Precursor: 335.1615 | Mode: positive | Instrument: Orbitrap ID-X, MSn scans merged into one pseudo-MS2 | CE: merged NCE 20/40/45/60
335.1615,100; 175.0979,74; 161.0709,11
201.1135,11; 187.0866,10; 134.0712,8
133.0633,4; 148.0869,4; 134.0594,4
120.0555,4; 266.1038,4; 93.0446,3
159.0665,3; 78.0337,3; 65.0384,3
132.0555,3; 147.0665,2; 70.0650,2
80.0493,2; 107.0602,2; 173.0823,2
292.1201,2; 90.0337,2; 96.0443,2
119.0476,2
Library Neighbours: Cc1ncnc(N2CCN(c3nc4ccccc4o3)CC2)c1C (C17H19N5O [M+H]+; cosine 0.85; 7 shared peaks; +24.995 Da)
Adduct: [M+H]+
Formula: C18H18N6O
Precursor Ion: C18H19N6O+
Smiles: Cn1c(N2CCN(c3nc4ccccc4o3)CC2)nc2cccnc21
